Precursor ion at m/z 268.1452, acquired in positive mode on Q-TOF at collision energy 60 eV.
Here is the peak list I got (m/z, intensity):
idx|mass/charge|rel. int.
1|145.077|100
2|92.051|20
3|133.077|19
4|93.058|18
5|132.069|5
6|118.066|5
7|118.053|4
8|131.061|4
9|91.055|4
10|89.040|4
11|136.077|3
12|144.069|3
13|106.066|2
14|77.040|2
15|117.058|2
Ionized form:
[M+H]+
Calculate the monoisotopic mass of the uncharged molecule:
267.1372
What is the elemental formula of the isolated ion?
C16H18N3O+
Peak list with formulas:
145.077 C9H9N2+, 133.077 C8H9N2+, 132.069 C8H8N2+, 131.061 C8H7N2+, 118.066 C8H8N+, 118.053 C7H6N2+, 93.058 C6H7N+, 92.051 C6H6N+
Can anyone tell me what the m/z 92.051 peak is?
C6H6N+
Based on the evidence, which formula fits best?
C16H17N3O
Structure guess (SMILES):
Cc1ccn2c(CNc3cccc(CO)c3)cnc2c1
